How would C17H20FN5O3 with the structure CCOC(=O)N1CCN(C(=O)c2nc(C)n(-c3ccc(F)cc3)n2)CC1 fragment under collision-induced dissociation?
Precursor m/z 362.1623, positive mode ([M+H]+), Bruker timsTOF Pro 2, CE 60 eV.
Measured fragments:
short: m/z 108.0249 / 163.0309
medium: m/z 95.0298 [C6H4F+] / 107.0302 / 123.0359 / 203.0729 [C10H8FN4+]
tall: m/z 83.0295 / 135.0361 / 204.0574 [C10H7FN3O+]
CCS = 189.5
